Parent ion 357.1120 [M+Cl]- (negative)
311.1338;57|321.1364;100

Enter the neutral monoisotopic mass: 322.1430. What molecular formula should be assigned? C18H18N4O2. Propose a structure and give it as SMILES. c1cc2ccc(C(=O)NCCn3cnc(C4CC4)cc3=O)cc2[nH]1. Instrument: Orbitrap ID-X. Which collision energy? NCE 15%.
